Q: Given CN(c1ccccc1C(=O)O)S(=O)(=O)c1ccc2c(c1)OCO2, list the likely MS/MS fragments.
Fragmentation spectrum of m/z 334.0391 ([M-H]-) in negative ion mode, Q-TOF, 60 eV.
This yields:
>30%:
106.0663 [C7H8N-], 91.0188 [C6H3O-]
5-30%:
181.0539, 121.0290 [C7H5O2-], 166.0654
<5%:
153.0580, 104.0505 [C7H6N-], 194.0600, 65.0039, 77.0398 [C6H5-], 167.0510
Ion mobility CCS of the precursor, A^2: 166.5
